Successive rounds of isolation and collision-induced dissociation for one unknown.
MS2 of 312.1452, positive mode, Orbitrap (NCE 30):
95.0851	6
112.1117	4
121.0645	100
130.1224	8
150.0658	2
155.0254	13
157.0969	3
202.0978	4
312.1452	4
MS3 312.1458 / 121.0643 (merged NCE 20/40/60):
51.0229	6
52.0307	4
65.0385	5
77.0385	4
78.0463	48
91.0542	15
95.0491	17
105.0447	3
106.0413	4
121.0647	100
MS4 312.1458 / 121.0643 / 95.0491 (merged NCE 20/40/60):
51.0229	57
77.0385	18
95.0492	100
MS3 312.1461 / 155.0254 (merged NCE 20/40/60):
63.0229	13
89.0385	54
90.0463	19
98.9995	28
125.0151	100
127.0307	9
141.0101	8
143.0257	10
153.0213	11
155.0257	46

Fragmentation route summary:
C16H18N5O2+, minus C8H9N5O gives C8H9O+, minus C2H2 gives C6H7O+
1. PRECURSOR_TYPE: [M+H]+
2. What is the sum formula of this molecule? C16H17N5O2
3. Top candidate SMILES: COc1ccc(Cc2noc(C3CCc4ncnn4C3)n2)cc1
